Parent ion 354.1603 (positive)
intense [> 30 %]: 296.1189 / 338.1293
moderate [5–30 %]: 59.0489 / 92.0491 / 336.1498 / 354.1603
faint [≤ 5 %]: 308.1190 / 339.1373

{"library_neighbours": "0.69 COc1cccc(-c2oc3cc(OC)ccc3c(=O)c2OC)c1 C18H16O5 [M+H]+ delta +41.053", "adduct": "[M+H]+", "neutral_mass": "353.1528", "formula": "C23H19N3O", "rdbe": "16", "smiles": "CC(C)(O)c1ccc2c(c1)ncn2-c1cccc(-c2ccccc2C#N)c1", "instrument": "Orbitrap ID-X", "collision_energy": "NCE 60%"}
